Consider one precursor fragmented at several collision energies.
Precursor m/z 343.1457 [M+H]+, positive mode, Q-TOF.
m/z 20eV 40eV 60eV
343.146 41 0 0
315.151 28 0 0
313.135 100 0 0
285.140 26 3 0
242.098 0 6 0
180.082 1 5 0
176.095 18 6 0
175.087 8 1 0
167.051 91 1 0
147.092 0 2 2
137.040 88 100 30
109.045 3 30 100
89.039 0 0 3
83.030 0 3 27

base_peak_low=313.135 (C18H18FN2O2+); base_peak_high=109.045 (C7H6F+)
1. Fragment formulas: 315.151 C18H20FN2O2+, 313.135 C18H18FN2O2+, 285.140 C17H18FN2O+, 176.095 C10H12N2O+, 167.051 C9H8FO2+, 137.040 C8H6FO+, 109.045 C7H6F+, 83.030 C5H4F+
2. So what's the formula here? C19H19FN2O3
3. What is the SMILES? O=C1NCCN(Cc2cc(F)cc3c2OCOC3)C1c1ccccc1
